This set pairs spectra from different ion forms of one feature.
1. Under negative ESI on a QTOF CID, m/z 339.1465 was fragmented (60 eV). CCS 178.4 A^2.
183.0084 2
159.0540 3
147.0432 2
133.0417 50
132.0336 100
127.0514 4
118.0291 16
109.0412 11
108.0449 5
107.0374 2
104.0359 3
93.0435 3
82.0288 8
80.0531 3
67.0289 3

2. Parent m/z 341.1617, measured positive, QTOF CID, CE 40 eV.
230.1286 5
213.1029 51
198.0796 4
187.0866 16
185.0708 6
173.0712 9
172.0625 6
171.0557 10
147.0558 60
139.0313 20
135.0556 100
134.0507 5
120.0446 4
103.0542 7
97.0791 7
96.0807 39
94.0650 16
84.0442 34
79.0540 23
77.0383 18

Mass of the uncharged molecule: 340.1538 from 339.1465 as [M-H]-; 340.1544 from 341.1617 as [M+H]+.
{"formula": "C18H20N4O3", "fragments": "from the [M-H]- precursor, 133.0417 C7H5N2O-; 132.0336 C7H4N2O-; 118.0291 C7H4NO-; 109.0412 C5H5N2O-; 82.0288 C4H4NO-", "smiles": "O=C1CCC(C(=O)NC2CC3(C2)CC3Nc2nc3ccccc3o2)N1"}
